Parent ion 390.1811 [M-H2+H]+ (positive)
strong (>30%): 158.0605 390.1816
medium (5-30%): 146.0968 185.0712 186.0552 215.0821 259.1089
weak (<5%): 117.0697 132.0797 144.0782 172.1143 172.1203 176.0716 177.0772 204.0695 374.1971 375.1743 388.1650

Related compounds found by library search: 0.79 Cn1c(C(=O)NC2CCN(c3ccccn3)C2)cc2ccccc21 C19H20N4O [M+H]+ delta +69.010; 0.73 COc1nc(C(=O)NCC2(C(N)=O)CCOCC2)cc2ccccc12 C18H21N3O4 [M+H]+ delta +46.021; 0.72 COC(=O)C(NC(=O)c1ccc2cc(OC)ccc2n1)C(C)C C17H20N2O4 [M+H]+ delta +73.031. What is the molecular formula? C23H25N3O3. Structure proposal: COc1ccc2nc(C(=O)NCC(O)CN3CCc4ccccc4C3)ccc2c1. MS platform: Bruker timsTOF Pro 2. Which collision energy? stepped 20/40/60 eV. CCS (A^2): 197.0.
